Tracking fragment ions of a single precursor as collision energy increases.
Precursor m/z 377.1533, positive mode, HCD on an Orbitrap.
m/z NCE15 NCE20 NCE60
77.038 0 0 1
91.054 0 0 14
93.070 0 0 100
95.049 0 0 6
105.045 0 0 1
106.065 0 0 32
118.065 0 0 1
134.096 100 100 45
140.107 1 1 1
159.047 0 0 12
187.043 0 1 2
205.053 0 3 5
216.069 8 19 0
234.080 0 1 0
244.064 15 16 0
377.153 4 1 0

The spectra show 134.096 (C9H12N+) as the strongest signal at low energy, with 93.070 (C7H9+) taking its place at high energy.
Identify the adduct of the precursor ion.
[M+H]+
Fragment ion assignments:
244.064 C10H14NO4S+, 216.069 C9H14NO3S+, 159.047 C7H11O2S+, 134.096 C9H12N+, 106.065 C7H8N+, 93.070 C7H9+, 91.054 C7H7+
Best-fit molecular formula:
C19H24N2O4S
Which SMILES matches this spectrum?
O=C(NCC(=O)N1CCCc2ccccc21)C1CC12CCS(=O)(=O)CC2
